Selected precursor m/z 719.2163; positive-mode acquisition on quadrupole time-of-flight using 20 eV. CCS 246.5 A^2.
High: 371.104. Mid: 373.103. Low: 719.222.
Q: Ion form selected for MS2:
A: [2M+Na]+
Q: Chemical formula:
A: C17H20N2O4S
